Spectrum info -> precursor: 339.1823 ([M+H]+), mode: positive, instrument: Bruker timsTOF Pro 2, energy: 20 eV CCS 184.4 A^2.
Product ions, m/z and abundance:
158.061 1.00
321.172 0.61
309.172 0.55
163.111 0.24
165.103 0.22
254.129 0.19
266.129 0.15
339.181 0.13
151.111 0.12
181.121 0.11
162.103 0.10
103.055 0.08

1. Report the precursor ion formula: C19H23N4O2+
2. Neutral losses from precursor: H2O (water) to 321.172, CH2O (formaldehyde) to 309.172
3. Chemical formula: C19H22N4O2
4. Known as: (2R,3S)-2-(1,3-dimethyl-1H-pyrazol-4-yl)-N-[(5-phenyl-1,3-oxazol-2-yl)methyl]oxolan-3-amine
5. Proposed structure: Cc1nn(C)cc1C1OCCC1NCc1ncc(-c2ccccc2)o1
